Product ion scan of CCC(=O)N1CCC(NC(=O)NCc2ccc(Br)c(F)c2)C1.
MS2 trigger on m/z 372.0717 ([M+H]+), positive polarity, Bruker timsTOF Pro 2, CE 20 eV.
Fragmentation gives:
strong (>30%): 143.1183
medium (5-30%): 87.0912 169.0972 316.0454 372.0717
weak (<5%): 70.0649 113.0718 186.9568
